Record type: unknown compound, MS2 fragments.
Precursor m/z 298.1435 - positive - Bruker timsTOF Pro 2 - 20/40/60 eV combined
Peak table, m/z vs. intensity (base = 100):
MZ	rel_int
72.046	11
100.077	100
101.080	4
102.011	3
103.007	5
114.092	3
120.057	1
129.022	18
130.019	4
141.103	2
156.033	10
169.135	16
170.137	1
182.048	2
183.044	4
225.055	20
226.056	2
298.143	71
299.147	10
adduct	[M+H]+
formula	C13H20ClN5O
smiles	CCN(CC)C(=O)N1CCN(c2ncncc2Cl)CC1
